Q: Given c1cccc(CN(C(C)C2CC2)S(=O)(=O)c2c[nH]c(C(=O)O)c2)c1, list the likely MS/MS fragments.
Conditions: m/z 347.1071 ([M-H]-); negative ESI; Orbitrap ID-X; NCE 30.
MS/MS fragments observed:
- Dominant [> 30 %]: 128.9884 [C4H3NO2S-],303.1171 [C16H19N2O2S-]
- Intermediate [5–30 %]: 66.0343 [C4H4N-],79.9567 [O3S-],81.0214 [C4H3NO-],129.9962 [C4H4NO2S-],347.1070 [C17H19N2O4S-]
